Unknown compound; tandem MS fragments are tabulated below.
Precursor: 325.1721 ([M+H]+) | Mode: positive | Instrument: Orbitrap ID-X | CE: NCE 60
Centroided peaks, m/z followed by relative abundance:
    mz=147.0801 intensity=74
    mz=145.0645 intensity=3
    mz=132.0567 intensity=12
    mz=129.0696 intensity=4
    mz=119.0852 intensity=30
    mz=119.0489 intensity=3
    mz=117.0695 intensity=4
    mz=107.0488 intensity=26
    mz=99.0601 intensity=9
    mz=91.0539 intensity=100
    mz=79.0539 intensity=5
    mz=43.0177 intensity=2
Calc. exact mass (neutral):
324.1649
Annotated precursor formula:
C17H23F2N2O2+
Fragmentation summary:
147.0801 C10H11O+; 132.0567 C9H8O+; 119.0852 C9H11+; 107.0488 C7H7O+; 91.0539 C7H7+
Fragment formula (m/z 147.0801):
C10H11O+
The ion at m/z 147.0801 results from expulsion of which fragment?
C7H12F2N2O
Formula:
C17H22F2N2O2
Which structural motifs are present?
urea; benzene ring
Annotation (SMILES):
C1CC(F)(F)CCC1NC(=O)NCC1CCOc2ccccc21
